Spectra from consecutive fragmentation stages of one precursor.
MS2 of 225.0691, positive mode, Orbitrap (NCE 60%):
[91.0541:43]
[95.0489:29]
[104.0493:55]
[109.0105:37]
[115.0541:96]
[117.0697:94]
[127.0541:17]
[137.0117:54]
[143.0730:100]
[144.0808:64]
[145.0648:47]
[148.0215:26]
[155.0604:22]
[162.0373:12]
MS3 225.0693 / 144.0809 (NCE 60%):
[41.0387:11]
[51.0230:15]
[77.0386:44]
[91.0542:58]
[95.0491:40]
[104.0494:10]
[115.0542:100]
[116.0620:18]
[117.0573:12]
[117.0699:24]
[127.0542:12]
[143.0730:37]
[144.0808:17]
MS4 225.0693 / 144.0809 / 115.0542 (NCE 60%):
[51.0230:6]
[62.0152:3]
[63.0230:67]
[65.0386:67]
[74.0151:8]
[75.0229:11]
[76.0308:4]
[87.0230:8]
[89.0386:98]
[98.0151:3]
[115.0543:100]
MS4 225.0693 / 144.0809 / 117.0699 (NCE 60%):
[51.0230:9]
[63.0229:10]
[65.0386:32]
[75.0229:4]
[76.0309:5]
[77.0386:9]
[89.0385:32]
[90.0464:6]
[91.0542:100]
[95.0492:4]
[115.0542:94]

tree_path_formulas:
C10H13N2O2S+, minus H3NO2S gives C10H10N+, minus CH3N gives C9H7+
C10H13N2O2S+, minus H3NO2S gives C10H10N+, minus CHN gives C9H9+
Anyone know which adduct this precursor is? [M+H]+
From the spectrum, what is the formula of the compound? C10H12N2O2S
Enter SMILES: O=S1(=O)NC2CCCN2c2ccccc21
